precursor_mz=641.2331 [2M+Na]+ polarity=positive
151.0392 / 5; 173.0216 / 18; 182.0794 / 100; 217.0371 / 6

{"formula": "C15H19NO6", "precursor_ion": "C30H38N2NaO12+", "fragments": "182.0794 C7H13NNaO3+, 173.0216 C8H6NaO3+, 151.0392 C8H7O3+", "rdbe": "7", "groups": "ester; amide; phenol; methoxy; benzene ring; morpholine", "name": "1-(morpholin-4-yl)-1-oxopropan-2-yl 2-hydroxy-4-methoxybenzoate", "smiles": "COc1ccc(C(=O)OC(C)C(=O)N2CCOCC2)c(O)c1", "instrument": "Bruker timsTOF Pro 2", "collision_energy": "60 eV", "ccs": "243.2"}
